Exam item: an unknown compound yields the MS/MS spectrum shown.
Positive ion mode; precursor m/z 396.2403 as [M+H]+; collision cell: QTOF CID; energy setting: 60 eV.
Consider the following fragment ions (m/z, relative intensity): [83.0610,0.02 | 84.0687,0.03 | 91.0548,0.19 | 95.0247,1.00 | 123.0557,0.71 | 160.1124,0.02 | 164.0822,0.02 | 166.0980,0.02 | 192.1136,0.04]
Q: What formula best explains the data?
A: C22H29N5O2
Q: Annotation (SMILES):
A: CCn1cc(C(=O)N2CCN(C3CCCN(Cc4ccccc4)C3=O)CC2)cn1
